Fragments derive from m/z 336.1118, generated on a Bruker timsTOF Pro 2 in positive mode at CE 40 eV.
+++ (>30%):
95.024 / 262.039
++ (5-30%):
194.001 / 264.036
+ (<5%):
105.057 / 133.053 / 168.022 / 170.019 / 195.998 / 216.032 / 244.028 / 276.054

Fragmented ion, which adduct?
[M+H]+
What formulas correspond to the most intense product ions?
262.039 C12H9ClN3O2+; 194.001 C9H5ClNO2+; 168.022 C8H7ClNO+; 95.024 C4H3N2O+
Formula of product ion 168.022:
C8H7ClNO+
Top-ranked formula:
C16H18ClN3O3
SMILES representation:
COC(=O)c1cc(Cl)cc(C)c1NC(=O)c1ccnn1C(C)C
Substance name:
methyl 5-chloro-3-methyl-2-[1-(propan-2-yl)-1H-pyrazole-5-amido]benzoate
